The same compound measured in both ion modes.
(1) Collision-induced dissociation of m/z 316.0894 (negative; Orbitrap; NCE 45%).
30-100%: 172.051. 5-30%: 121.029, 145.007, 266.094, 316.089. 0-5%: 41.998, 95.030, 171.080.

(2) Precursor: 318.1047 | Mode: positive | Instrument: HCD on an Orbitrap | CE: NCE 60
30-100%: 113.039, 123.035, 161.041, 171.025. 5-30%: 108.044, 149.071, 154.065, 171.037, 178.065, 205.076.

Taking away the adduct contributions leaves 317.0967 from 316.0894 as [M-H]-, 317.0974 from 318.1047 as [M+H]+.
formula	C16H13F2N3O2
fragments	from the [M-H]- precursor, 172.051 C9H6N3O-, 121.029 C7H5O2-, 95.030 C6H4F-, 41.998 CNO-
smiles	Cc1[nH]nc2cc(NC(=O)c3cccc(OC(F)F)c3)ccc12
